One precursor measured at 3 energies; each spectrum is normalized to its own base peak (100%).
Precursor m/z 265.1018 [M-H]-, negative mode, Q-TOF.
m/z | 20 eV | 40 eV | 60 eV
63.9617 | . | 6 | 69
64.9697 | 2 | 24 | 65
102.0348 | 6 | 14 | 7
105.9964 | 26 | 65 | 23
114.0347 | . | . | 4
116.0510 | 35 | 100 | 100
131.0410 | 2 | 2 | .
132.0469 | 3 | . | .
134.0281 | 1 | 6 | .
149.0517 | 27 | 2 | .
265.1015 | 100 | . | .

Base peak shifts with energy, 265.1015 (C13H17N2O2S-) first, then 116.0510 (C8H6N-) at the top of the ramp.
1. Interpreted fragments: 149.0517 C5H11NO2S-; 116.0510 C8H6N-; 105.9964 C2H4NO2S-; 102.0348 C7H4N-; 64.9697 HO2S-; 63.9617 O2S-
2. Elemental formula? C13H18N2O2S
3. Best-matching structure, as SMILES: CC(C)C(C)NS(=O)(=O)Cc1ccc(C#N)cc1
4. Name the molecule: 1-(4-cyanophenyl)-N-(3-methylbutan-2-yl)methanesulfonamide
